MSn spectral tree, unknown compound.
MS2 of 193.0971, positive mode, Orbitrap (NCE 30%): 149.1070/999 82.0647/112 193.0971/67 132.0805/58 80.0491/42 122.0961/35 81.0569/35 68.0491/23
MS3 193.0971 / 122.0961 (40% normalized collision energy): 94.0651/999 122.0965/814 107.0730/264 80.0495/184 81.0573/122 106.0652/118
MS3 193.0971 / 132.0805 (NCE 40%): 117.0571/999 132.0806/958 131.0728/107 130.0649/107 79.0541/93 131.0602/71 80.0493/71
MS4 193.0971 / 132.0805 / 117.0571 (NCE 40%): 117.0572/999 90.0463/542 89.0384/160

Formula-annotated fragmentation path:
C10H13N2O2+, minus CH3NO2 gives C9H10N+, minus CH3 gives C8H7N+
{"adduct": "[M+H]+", "formula": "C10H12N2O2", "smiles": "O=C(O)c1ccncc1N1CCCC1"}
